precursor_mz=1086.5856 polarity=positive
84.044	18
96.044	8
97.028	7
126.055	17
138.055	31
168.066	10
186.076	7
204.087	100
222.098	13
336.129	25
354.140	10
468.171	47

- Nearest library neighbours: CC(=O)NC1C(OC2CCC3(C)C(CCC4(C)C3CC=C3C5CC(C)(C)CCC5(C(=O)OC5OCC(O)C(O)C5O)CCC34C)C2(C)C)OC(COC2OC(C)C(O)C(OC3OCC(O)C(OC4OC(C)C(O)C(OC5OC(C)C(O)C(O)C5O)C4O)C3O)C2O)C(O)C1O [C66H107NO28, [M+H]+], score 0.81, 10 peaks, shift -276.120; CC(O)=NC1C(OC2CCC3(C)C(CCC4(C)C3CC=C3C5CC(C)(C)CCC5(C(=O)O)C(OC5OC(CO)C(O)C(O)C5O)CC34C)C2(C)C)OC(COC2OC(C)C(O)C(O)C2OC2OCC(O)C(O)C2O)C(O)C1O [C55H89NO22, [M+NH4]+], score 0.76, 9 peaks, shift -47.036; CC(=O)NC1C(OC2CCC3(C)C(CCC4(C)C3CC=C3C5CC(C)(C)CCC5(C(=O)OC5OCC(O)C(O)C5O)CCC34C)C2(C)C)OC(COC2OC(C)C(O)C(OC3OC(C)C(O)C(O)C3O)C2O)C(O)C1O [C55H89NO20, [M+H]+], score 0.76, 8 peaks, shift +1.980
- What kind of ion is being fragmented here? [M+H]+
- Exact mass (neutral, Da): 1085.5771
- Suggest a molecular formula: C54H87NO21
- Can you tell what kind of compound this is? Prenol lipids / Terpene glycosides
- Identify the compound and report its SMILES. CC(=O)NC1C(OC2CCC3(C)C(CCC4(C)C3CC=C3C5CC(C)(C)CCC5(C(=O)OC5OC(CO)C(O)C(O)C5O)CCC34C)C2(C)C)OC(COC2OCC(O)C(O)C2OC2OCC(O)C(O)C2O)C(O)C1O
- Instrument: Orbitrap ID-X
- Energy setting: NCE 15/20/60 merged
